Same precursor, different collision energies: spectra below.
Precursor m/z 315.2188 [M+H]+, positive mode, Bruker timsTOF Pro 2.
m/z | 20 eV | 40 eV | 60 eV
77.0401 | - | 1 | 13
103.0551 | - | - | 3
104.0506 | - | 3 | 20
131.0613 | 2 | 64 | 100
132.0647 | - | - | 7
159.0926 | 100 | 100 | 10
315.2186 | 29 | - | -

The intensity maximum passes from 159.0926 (C10H11N2+) at low energy to 131.0613 (C8H7N2+) at high energy.
FORMULA	C18H26N4O
SMILES	CCn1nc(CN2CCC(CC(=O)NC)CC2)c2ccccc21
